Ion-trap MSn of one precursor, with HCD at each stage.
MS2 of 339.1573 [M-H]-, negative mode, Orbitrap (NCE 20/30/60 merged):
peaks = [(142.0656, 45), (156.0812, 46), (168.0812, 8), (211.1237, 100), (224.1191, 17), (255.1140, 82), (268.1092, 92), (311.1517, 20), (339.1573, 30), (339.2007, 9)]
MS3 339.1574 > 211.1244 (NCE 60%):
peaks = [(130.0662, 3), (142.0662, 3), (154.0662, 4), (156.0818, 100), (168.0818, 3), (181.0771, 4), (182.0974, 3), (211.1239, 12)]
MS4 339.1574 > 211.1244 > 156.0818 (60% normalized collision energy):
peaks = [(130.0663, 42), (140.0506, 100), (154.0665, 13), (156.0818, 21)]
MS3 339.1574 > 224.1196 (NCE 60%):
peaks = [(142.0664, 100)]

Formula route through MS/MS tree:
C17H19N6O2- -(C3H4N4O2)-> C14H15N2- -(C3H5N)-> C11H10N-
formula	C17H20N6O2
smiles	Cn1nnc(CN2CCC(c3c[nH]c4ccc(C(=O)O)cc34)CC2)n1
